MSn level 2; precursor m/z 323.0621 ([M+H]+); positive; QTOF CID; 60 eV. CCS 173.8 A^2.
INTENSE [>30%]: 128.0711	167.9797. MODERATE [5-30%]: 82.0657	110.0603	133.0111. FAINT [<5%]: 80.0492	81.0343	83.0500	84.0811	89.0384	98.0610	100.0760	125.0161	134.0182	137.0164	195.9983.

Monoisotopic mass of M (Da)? 322.0543. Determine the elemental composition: C15H15ClN2O2S. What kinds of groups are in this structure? carboxylic acid, tertiary amine, benzene ring, pyrrolidine, thiazole, aryl chloride. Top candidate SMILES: C1CN(Cc2nc(-c3cccc(Cl)c3)cs2)CC1C(=O)O. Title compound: 1-{[4-(3-chlorophenyl)-1,3-thiazol-2-yl]methyl}pyrrolidine-3-carboxylic acid.
